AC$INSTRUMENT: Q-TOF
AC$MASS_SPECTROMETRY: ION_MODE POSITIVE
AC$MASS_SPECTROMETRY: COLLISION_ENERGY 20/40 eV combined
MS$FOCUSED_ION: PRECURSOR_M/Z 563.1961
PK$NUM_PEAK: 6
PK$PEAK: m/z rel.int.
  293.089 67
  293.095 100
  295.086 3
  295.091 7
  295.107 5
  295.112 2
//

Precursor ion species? [2M+Na]+
Uncharged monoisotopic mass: 270.1038
Identify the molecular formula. C12H18N2O3S
